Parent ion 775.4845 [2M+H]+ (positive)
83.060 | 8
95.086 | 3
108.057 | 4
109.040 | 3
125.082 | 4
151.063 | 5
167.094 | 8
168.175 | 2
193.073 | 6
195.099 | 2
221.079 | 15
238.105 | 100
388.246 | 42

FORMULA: C19H29N7O2
FRAGMENTS: 388.246 C19H30N7O2+, 238.105 C8H12N7O2+, 221.079 C8H9N6O2+, 151.063 C6H7N4O+, 95.086 C7H11+, 83.060 C4H7N2+
SMILES: Cc1nc(Cn2nnc(NC(=O)NC3CCC4(CCCCC4)CC3)c2C)no1
INSTRUMENT: Bruker timsTOF Pro 2
COLLISION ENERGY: 60 eV
CCS: 288.6
